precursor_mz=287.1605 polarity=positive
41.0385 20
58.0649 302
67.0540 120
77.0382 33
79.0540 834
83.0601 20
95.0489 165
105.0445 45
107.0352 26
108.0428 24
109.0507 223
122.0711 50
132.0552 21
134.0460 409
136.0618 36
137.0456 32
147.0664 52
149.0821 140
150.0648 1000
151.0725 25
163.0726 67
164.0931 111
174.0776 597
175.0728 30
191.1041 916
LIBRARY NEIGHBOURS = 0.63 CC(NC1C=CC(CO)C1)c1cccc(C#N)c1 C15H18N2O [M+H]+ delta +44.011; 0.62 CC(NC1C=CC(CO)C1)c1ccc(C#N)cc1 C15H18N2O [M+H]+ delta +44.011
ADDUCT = [M+H]+
FORMULA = C14H18N6O
FRAGMENTS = 191.1041 C8H11N6+, 174.0776 C8H8N5+, 150.0648 C5H6N6+, 134.0460 C5H4N5+, 79.0540 C6H7+
DIAGNOSTIC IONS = 136.0618 = protonated adenine
CLASS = Nucleoside and nucleotide analogues / Cyclopentyl nucleosides
SMILES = Nc1nc(NC2CC2)c2ncn(C3C=CC(CO)C3)c2n1
NAME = abacavir
INSTRUMENT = Orbitrap ID-X
COLLISION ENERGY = 60% (normalized)
